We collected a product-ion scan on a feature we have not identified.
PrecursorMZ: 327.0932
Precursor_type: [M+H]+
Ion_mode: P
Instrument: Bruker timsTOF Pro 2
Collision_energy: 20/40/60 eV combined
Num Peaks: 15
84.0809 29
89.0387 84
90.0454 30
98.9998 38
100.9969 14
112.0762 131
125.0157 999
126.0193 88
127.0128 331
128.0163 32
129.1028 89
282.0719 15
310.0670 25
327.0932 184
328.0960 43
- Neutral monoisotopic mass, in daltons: 326.0856
- Formula, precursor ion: C15H20ClN2O2S+
- Interpreted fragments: 129.1028 C6H13N2O+; 125.0157 C7H6Cl+; 112.0762 C6H10NO+
- Product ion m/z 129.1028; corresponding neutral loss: C9H7ClOS
- Predicted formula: C15H19ClN2O2S
- What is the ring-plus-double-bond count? 7
- Annotated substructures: amide, thioether, benzene ring, piperidine, aryl chloride
- Output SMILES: NC(=O)C1CCN(C(=O)CSCc2ccc(Cl)cc2)CC1
